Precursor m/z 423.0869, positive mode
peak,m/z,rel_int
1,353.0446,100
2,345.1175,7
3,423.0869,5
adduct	[M+H]+
neutral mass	422.0800
candidate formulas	C20H20Cl2N2O4 (-0.9 ppm), C17H23ClO8S (-1.4 ppm), C21H21Cl2FN2S (+2.3 ppm), C12H17ClFN8O4P (+3.2 ppm), C16H27Cl2F2O2PS (-4.3 ppm); 147 CHNOPSFCl formulas within 5 ppm
formula	C20H20Cl2N2O4
precursor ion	C20H21Cl2N2O4+
smiles	CN1C(=O)C(C)(C)COc2cc(NC(=O)COc3ccc(Cl)cc3Cl)ccc21
instrument	Orbitrap ID-X
collision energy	NCE 20
